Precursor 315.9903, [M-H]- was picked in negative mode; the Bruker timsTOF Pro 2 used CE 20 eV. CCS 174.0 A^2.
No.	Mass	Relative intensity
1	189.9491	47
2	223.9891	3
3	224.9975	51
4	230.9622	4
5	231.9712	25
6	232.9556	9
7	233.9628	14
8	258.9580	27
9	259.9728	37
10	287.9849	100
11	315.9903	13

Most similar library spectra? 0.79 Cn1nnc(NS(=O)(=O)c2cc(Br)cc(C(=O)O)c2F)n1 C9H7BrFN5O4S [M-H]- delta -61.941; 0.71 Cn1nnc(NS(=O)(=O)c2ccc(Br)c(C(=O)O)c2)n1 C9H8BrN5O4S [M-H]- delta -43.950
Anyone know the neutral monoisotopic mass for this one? 316.9986
Assigned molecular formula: C9H8ClN5O4S
Structure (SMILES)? Cn1nnc(NS(=O)(=O)c2ccc(C(=O)O)c(Cl)c2)n1
Can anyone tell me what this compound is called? 2-chloro-4-[(2-methyl-2H-1,2,3,4-tetrazol-5-yl)sulfamoyl]benzoic acid
